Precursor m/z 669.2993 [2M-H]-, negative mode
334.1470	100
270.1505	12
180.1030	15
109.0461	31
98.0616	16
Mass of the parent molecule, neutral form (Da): 335.1533
Empirical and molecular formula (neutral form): C18H22FNO4
Top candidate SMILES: C1CC(C(=O)O)(C(=O)N2CCC(O)(Cc3ccccc3F)CC2)C1
Name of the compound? 1-{4-[(2-fluorophenyl)methyl]-4-hydroxypiperidine-1-carbonyl}cyclobutane-1-carboxylic acid
MS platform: Bruker timsTOF Pro 2
CE: stepped 20/40/60 eV
Collision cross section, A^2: 245.6
